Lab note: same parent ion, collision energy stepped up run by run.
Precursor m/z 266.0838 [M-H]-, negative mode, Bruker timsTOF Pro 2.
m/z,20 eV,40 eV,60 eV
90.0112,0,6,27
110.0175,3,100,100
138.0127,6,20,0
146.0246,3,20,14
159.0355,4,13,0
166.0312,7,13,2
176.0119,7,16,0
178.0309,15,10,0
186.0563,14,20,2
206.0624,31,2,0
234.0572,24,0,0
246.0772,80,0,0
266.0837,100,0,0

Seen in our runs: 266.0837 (C13H13FNO4-) tops the low-energy scan, 110.0175 (C6H3FO-) tops the high-energy scan.
Fragment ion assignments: 246.0772 C13H12NO4-, 234.0572 C12H9FNO3-, 206.0624 C11H9FNO2-, 186.0563 C11H8NO2-, 178.0309 C9H5FNO2-, 166.0312 C8H5FNO2-, 146.0246 C8H4NO2-, 138.0127 C7H3FO2-. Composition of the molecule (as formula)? C13H14FNO4. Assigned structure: C(C(=O)OC)N(C(=O)c1ccc(O)cc1F)C1CC1.
